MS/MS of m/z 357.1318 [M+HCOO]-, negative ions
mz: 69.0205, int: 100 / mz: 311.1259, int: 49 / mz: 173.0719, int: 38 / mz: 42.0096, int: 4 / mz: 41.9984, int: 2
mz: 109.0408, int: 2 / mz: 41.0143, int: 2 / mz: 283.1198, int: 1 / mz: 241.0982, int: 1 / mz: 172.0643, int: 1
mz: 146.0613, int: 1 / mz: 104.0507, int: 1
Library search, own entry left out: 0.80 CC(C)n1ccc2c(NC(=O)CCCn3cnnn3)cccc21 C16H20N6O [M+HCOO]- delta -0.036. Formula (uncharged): C15H16N6O2. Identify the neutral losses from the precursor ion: CH2O2 (formic acid from the adduct) to 311.1259. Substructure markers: 41.9984 = cyanate. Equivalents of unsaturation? 11. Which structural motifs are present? amide; benzene ring; pyridine. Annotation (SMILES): n1cn(CCCC(=O)Nc2ccc3c(C)cc(=O)[nH]c3c2)nn1. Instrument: Orbitrap ID-X, MSn scans merged into one pseudo-MS2. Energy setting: merged NCE 15/20/40/60.
